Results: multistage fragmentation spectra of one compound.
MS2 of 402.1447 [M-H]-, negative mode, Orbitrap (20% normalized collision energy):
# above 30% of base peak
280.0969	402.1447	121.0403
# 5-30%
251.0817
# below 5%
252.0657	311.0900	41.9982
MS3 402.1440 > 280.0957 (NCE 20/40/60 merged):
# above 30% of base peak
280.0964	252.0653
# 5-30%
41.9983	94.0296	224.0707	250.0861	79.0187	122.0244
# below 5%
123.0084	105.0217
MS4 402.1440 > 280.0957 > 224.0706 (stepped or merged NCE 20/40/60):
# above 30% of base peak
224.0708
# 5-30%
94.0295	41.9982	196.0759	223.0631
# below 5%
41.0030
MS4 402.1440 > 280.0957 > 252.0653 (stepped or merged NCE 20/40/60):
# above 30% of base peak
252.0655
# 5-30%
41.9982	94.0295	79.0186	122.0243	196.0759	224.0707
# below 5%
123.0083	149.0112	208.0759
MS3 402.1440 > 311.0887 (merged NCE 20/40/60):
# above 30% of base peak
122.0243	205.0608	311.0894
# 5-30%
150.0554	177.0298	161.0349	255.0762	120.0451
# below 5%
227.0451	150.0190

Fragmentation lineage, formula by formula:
C23H20N3O4- -(C6H6N2O)-> C17H14NO3- -(C3H4O)-> C14H10NO2-
C23H20N3O4- -(C6H6N2O)-> C17H14NO3- -(C2H4)-> C15H10NO3-
C23H20N3O4- -(C7H7)-> C16H13N3O4-
Best-fit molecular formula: C23H21N3O4
2D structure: O=C(NC(Cc1ccccc1)C(=O)Nc1ccc2c(c1)OCCO2)c1cccnc1
